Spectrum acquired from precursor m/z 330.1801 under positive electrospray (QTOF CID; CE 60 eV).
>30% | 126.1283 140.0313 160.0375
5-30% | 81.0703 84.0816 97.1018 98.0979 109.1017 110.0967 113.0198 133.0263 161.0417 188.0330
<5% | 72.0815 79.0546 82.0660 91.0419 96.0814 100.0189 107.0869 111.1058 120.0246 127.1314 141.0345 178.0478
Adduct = [M+H]+
Formula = C16H22F3N3O
Rdbe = 6
Groups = amide; secondary amine; pyridine; trifluoromethyl
Smiles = C(F)(F)(F)c1cnc(C)c(C(=O)NC2CCNCC(C)(C)C2)c1
